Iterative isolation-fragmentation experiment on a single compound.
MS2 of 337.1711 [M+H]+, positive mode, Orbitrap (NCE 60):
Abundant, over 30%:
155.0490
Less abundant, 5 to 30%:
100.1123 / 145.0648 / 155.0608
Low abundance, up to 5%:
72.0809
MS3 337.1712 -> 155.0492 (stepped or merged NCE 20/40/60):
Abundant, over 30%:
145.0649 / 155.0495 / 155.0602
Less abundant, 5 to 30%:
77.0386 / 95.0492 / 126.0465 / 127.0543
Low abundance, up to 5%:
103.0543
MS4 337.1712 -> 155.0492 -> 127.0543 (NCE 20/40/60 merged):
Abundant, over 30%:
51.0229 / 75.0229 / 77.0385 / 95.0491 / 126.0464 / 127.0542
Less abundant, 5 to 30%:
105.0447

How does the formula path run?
C21H22FN2O+ -(C10H15FN2)-> C11H7O+ -(CO)-> C10H7+
formula: C21H21FN2O
smiles: CN(C)C(CNC(=O)c1ccc2ccccc2c1)c1ccc(F)cc1
